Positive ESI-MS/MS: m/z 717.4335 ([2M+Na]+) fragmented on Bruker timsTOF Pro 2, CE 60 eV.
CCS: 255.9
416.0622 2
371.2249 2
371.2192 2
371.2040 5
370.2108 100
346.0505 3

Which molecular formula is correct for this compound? C19H29N3O3
